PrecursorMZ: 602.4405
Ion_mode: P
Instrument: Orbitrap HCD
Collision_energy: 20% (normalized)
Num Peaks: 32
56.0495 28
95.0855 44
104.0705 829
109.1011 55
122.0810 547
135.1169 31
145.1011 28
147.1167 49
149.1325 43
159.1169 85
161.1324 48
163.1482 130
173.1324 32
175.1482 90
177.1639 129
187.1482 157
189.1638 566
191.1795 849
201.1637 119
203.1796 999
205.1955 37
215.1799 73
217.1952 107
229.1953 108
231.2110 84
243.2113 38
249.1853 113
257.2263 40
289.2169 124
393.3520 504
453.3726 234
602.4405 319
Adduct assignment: [M+H]+
Suggest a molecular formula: C36H59NO6
Q: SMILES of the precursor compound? C=C(C)C1CCC2(C(=O)OCC(N)(CO)CO)CCC3(C)C(CCC4C5(C)CCC(OC(C)=O)C(C)(C)C5CCC43C)C12
